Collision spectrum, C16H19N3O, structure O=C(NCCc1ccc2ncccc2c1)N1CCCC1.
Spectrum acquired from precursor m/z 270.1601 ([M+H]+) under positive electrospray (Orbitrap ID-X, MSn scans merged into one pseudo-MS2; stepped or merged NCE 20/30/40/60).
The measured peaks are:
  55.054[0.036] [C4H7+]
  56.013[0.024] [C2H2NO+]
  72.081[0.055] [C4H10N+]
  98.060[0.133] [C5H8NO+]
  115.054[0.100]
  115.087[0.022] [C5H11N2O+]
  117.057[0.027]
  126.046[0.021] [C10H6+]
  128.062[0.114]
  129.070[0.024]
  141.057[0.047] [C10H7N+]
  142.065[0.193] [C10H8N+]
  143.073[1.000] [C10H9N+]
  145.065[0.022]
  154.065[0.161] [C11H8N+]
  155.073[0.047] [C11H9N+]
  156.081[0.761] [C11H10N+]
  199.087[0.935] [C12H11N2O+]
  270.161[0.810] [C16H20N3O+]
